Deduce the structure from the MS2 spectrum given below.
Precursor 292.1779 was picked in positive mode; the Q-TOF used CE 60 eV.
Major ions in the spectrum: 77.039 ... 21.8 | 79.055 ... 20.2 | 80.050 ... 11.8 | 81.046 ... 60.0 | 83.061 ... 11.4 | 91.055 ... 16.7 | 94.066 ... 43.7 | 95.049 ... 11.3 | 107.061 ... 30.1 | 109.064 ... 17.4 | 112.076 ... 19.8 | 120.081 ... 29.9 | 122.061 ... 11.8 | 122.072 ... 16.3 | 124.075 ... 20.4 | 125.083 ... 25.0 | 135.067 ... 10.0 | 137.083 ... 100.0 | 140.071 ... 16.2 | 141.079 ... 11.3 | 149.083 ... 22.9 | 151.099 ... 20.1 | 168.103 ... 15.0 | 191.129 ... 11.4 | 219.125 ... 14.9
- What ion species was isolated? [M+H]+
- From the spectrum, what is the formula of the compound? C14H21N5O2
- Write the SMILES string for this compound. CNc1cc(N2CCC3(CC2)CC(O)CNC3=O)ncn1
- Name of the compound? 4-hydroxy-9-[6-(methylamino)pyrimidin-4-yl]-2,9-diazaspiro[5.5]undecan-1-one
